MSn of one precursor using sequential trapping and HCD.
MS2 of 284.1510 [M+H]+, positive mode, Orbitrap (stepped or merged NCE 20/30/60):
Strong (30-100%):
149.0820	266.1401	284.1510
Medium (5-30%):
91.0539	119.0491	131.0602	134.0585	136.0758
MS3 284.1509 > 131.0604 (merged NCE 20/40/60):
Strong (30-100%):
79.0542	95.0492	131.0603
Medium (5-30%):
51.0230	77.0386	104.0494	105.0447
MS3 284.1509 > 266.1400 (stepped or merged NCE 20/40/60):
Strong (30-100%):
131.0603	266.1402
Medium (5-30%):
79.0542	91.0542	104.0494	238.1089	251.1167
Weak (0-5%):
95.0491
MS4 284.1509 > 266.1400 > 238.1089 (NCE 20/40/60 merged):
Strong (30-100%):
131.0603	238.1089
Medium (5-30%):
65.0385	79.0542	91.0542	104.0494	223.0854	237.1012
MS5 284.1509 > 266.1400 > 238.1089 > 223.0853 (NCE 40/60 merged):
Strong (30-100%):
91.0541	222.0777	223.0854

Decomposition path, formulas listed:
C15H18N5O+ -(H2O)-> C15H16N5+ -(C2H4)-> C13H12N5+ -(CH3)-> C12H9N5+
Formula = C15H17N5O
Smiles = CCc1nn(C)c2n[nH]c(NC(=O)c3ccc(C)cc3)c12
